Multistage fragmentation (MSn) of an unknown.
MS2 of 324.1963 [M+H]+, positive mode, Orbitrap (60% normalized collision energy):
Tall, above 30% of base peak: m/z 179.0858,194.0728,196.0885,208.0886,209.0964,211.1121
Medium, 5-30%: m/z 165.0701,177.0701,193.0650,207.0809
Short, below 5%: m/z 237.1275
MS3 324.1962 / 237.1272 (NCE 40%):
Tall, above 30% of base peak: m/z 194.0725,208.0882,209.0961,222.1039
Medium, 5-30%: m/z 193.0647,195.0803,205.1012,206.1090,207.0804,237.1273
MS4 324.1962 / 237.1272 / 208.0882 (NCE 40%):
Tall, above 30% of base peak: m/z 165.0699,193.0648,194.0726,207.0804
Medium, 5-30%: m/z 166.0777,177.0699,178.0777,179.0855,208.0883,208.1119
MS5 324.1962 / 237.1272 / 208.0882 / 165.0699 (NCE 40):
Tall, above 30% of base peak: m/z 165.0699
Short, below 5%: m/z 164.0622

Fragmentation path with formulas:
C21H26NO2+, minus C4H9NO gives C17H17O+, minus C2H5 gives C15H12O+, minus C2H3O gives C13H9+
Q: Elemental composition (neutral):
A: C21H25NO2
Q: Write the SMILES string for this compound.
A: CCCC(=O)N1CCc2c(-c3ccc(OC)cc3)cccc2C1C
Q: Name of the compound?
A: 1-[5-(4-METHOXYPHENYL)-1-METHYL-1,2,3,4-TETRAHYDROISOQUINOLIN-2-YL]BUTAN-1-ONE
